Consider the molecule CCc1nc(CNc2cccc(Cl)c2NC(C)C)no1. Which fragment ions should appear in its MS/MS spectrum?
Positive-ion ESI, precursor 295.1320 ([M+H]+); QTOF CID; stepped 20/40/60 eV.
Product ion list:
mz,intensity
155.0374,999
197.0833,867
93.0572,535
128.0264,393
153.0219,335
180.0330,227
CCS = 164.7
